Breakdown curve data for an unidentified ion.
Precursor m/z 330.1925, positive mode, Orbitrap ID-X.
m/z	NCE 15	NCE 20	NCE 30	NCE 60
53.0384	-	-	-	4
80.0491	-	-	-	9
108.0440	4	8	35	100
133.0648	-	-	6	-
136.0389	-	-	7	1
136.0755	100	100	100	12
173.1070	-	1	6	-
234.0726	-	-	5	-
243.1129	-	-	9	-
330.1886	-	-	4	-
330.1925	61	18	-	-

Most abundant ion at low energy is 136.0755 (C8H10NO+); at high energy it is 108.0440 (C6H6NO+).
ADDUCT	[M+H]+
FORMULA	C17H23N5O2
SMILES	CCOc1ccc(CN2CCC(NC(=O)c3ccnn3C)C2)cn1
